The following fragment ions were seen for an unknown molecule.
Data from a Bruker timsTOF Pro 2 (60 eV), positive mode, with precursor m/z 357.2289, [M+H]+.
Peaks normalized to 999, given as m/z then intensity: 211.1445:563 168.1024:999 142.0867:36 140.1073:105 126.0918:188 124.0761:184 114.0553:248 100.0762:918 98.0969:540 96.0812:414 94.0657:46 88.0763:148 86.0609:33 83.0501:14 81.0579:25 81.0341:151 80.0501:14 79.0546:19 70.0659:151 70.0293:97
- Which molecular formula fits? C20H28N4O2
- Candidate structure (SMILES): Cn1c(CCN2CCCC(C(=O)N3CCOCC3)C2)nc2ccccc21
- Name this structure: 1-methyl-2-{2-[3-(morpholine-4-carbonyl)piperidin-1-yl]ethyl}-1H-1,3-benzodiazole
